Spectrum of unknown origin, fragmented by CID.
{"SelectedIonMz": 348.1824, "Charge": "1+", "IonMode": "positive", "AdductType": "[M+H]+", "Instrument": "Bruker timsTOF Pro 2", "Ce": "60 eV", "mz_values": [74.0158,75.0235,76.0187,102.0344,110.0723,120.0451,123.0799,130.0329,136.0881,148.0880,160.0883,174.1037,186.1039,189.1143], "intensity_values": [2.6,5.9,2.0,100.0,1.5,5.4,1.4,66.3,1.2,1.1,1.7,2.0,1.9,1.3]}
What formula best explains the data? C20H21N5O. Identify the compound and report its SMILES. N#Cc1ccc(C(=O)N2CC(c3nc(C4CC4)n[nH]3)C(C3CC3)C2)cc1.
